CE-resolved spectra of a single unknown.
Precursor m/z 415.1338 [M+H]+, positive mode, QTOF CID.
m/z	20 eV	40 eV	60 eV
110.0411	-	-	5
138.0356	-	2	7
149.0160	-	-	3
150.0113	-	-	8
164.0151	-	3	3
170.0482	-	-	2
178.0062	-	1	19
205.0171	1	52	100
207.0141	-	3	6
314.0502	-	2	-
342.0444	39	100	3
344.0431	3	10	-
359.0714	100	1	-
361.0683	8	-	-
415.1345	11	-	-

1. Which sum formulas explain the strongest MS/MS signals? 359.0714 C17H13ClFN4O2+; 342.0444 C17H10ClFN3O2+
2. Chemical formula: C21H20ClFN4O2
3. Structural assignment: CC(C)(C)n1cc(C(=O)Nc2ccc(F)c(C(N)=O)c2)c(-c2ccccc2Cl)n1
4. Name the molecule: 1-tert-butyl-N-(3-carbamoyl-4-fluorophenyl)-3-(2-chlorophenyl)-1H-pyrazole-4-carboxamide
